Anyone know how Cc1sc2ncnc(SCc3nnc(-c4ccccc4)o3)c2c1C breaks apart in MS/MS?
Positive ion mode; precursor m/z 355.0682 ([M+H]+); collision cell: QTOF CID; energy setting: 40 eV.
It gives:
- major: 105.0337	209.0203	237.0155	103.0545	163.0328
- moderate: 196.0127	77.0388	195.0042	211.0170	235.0225	175.0328	322.0873	202.0429	178.0552	217.0542	239.0117
- minor: 205.0429	177.0478	193.9963	159.0555
Collision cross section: 183.2
